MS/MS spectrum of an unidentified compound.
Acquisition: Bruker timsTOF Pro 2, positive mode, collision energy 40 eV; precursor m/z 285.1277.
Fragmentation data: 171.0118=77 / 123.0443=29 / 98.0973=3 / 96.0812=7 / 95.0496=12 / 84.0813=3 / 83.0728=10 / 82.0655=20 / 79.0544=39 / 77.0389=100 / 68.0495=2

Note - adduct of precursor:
[M+H]+
Formula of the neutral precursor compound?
C13H20N2O3S
Predicted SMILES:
COc1ccccc1S(=O)(=O)N1CCC(CNC)C1
